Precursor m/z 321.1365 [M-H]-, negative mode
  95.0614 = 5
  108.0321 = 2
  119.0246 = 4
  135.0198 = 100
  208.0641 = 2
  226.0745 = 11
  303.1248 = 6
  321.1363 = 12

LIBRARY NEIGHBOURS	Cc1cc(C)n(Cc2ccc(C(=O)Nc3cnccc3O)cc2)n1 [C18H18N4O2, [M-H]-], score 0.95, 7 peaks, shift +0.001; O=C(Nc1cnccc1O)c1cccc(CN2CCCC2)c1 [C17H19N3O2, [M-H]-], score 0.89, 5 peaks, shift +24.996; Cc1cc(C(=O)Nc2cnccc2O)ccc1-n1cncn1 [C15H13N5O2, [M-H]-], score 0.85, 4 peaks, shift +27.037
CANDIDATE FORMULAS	C18H18N4O2 (+2.5 ppm), C12H23ClN4O4 (+9.3 ppm), C11H23N4O5P (+9.8 ppm); 38 CHNOPSFCl formulas within 10 ppm
FORMULA	C18H18N4O2
SMILES	Cc1cc(C)n(Cc2cccc(C(=O)Nc3cnccc3O)c2)n1
INSTRUMENT	Bruker timsTOF Pro 2
COLLISION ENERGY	40 eV
CCS	185.3
